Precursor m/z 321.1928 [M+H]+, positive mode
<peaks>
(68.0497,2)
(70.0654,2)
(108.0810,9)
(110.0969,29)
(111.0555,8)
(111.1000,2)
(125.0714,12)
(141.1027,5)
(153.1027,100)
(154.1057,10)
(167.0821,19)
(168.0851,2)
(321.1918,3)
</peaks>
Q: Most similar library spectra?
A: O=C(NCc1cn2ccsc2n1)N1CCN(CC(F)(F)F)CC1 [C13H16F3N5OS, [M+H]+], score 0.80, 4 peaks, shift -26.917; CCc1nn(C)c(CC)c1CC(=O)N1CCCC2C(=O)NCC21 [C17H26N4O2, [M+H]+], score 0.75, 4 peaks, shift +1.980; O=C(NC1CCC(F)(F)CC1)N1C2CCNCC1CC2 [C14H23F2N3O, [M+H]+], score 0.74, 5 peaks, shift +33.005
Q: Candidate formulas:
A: C16H24N4O3 (+2.1 ppm), C16H32O2S2 (+3.6 ppm), C11H25ClN8O (+4.8 ppm), C13H28N4O3S (-8.4 ppm); 19 CHNOPSFCl formulas within 10 ppm
Q: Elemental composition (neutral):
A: C16H24N4O3
Q: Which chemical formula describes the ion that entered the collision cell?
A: C16H25N4O3+
Q: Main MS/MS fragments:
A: 167.0821 C8H11N2O2+, 153.1027 C8H13N2O+, 141.1027 C7H13N2O+, 125.0714 C6H9N2O+, 111.0555 C5H7N2O+, 110.0969 C7H12N+, 108.0810 C7H10N+
Q: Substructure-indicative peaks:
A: 70.0654 = pyrrolinium (proline/pyrrolidine immonium)
Q: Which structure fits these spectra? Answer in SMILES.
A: CC(C)(C)c1cc(NC(=O)C(=O)NC2CCN(C3CC3)C2)no1
Q: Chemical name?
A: N-(5-tert-butyl-1,2-oxazol-3-yl)-N'-(1-cyclopropylpyrrolidin-3-yl)ethanediamide
Q: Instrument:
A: Bruker timsTOF Pro 2
Q: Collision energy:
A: 40 eV
Q: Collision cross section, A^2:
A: 190.5
